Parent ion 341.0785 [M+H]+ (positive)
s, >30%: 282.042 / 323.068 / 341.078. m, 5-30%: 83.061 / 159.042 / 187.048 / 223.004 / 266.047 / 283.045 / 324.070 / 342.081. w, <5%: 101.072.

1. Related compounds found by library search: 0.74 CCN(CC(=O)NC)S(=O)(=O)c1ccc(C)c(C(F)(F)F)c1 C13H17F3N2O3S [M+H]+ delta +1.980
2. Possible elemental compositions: C12H14Cl2N8 (-1.8 ppm), C12H15F3N2O4S (+2.2 ppm), C10H17F5N2OS2 (+2.9 ppm), C12H13ClN6O4 (+7.5 ppm), C8H18ClFN2O9 (+8.0 ppm); 116 CHNOPSFCl formulas within 10 ppm
3. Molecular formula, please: C12H15F3N2O4S
4. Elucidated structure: CNC(=O)C(CO)NS(=O)(=O)c1ccc(C(F)(F)F)cc1C
5. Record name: 3-hydroxy-N-methyl-2-[2-methyl-4-(trifluoromethyl)benzenesulfonamido]propanamide
6. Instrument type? Bruker timsTOF Pro 2
7. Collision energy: 20 eV
8. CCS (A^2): 173.0
